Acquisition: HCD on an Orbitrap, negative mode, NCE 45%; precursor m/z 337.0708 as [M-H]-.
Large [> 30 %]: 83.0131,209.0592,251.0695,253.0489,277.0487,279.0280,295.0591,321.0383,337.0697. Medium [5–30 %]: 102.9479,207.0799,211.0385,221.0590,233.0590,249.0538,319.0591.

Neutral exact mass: 338.0790
What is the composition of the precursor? C19H13O6-
Which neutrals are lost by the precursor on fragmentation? H2O (water) to 319.0591
Identify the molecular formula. C19H14O6
Resolved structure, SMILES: CC(=O)c1c(O)c(C(C)=O)c2oc(=O)cc(-c3ccccc3)c2c1O
Any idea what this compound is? 6,8-diacetyl-5,7-dihydroxy-4-phenyl-2H-chromen-2-one
